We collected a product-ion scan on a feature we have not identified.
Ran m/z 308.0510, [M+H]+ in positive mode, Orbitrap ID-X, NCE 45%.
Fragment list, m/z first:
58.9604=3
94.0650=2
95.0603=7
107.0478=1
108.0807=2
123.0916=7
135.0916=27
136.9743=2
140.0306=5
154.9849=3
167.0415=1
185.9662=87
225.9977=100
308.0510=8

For [M+H]+ the neutral molecule weighs 308.0510 - 1.0073 = 307.0437.
The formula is C12H14BrN5 (+1.5 ppm, RDBE 8).
Assigned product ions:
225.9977 C8H9BrN3+, loss of C4H6N2
185.9662 C5H5BrN3+, loss of C7H10N2
135.0916 C8H11N2+, loss of C4H4BrN3
123.0916 C7H11N2+, loss of C5H4BrN3
95.0603 C5H7N2+, loss of C7H8BrN3
Assign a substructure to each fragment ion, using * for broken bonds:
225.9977 *CC1CN(c2ncc(Br)cn2)C1
135.0916 *CC(C*)Cn1cc(C)cn1
95.0603 *Cn1cc(C)cn1
On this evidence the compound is 5-bromo-2-{3-[(4-methyl-1H-pyrazol-1-yl)methyl]azetidin-1-yl}pyrimidine (C12H14BrN5), SMILES Cc1cnn(CC2CN(c3ncc(Br)cn3)C2)c1.
